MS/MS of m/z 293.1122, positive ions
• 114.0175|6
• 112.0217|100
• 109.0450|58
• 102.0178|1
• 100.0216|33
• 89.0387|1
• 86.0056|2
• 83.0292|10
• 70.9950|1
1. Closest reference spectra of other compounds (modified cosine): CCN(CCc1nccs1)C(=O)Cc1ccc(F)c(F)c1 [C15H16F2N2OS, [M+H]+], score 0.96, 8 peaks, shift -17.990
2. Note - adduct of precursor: [M+H]+
3. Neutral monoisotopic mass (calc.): 292.1046
4. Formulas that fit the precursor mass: C15H17FN2OS (+1.2 ppm), C10H12F4N6 (-3.5 ppm), C9H19F3N2O3S (-6.6 ppm), C7H13F5N6O (-7.5 ppm), C6H16F3N6O2P (+8.5 ppm); 38 CHNOPSFCl formulas within 10 ppm
5. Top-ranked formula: C15H17FN2OS
6. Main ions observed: 112.0217 C5H6NS+, 109.0450 C7H6F+, 100.0216 C4H6NS+
7. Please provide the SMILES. s1ccnc1CCN(CC)C(=O)Cc1cccc(F)c1
8. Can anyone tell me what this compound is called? N-ethyl-2-(3-fluorophenyl)-N-[2-(1,3-thiazol-2-yl)ethyl]acetamide
9. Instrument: Bruker timsTOF Pro 2
10. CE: 60 eV
11. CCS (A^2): 163.0
